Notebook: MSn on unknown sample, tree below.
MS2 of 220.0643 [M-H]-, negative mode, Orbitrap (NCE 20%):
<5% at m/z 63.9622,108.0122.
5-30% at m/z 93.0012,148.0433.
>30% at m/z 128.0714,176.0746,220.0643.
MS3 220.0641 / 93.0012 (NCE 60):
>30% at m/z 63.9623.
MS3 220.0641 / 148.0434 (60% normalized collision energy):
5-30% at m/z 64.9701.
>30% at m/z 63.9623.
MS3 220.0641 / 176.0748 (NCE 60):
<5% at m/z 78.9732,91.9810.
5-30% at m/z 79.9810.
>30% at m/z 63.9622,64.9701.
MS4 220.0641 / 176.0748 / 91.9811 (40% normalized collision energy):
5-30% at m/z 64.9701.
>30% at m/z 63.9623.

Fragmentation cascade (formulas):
C8H14NO4S-, minus C6H9NO2 gives C2H5O2S-
C8H14NO4S-, minus C3H4O2 gives C5H10NO2S-
C8H14NO4S-, minus CO2 gives C7H14NO2S-, minus C6H12 gives CH2NO2S-
Assigned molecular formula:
C8H15NO4S
SMILES:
CCS(=O)(=O)N1CCC(C(=O)O)CC1
Identified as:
1-(ethylsulfonyl)piperidine-4-carboxylic acid
